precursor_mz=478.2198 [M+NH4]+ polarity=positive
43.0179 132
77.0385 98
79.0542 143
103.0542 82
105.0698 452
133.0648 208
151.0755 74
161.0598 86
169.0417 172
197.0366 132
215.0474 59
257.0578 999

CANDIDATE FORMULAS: C22H33ClO8 (-0.9 ppm), C14H33N6O7PS (-2.0 ppm), C21H36ClF3OS2 (+2.5 ppm), C27H28F4S (+2.6 ppm), C19H32F3O7P (+4.8 ppm); 122 CHNOPSFCl formulas within 5 ppm
FORMULA: C22H33ClO8
PRECURSOR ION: C22H37ClNO8+
CLASS: Prenol lipids / Monoterpenoids
NAME: Chlorovaltrate K
SMILES: CC(=O)OC1CC2C(COC(=O)CC(C)C)=COC(OC(=O)CC(C)C)C2C1(O)CCl
INSTRUMENT: Orbitrap ID-X, MSn scans merged into one pseudo-MS2
COLLISION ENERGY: NCE 20/30/40/60 merged
